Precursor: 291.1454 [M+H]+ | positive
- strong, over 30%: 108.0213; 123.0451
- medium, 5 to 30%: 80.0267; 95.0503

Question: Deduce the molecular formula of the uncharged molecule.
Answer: C14H18N4O3
Question: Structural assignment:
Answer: CCc1occc1C(=O)N1CCOC(Cn2ccnn2)C1
Question: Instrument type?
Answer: Bruker timsTOF Pro 2
Question: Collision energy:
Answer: 60 eV
Question: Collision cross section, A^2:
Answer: 163.8
